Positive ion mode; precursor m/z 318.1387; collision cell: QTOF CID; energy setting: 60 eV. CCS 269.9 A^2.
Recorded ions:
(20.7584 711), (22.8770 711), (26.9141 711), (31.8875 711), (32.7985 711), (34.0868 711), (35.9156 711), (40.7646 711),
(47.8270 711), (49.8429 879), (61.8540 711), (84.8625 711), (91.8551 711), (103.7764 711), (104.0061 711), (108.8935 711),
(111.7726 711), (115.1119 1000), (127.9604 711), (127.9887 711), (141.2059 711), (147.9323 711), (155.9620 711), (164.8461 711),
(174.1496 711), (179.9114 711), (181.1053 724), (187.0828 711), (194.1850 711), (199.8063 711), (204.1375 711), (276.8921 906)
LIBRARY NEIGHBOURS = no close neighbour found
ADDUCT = [M+H]+
FORMULA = C15H19N5OS
SMILES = O=C(Nc1cc(C2CCCCC2)[nH]n1)c1snnc1C1CC1
NAME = N-(5-cyclohexyl-1H-pyrazol-3-yl)-4-cyclopropyl-1,2,3-thiadiazole-5-carboxamide
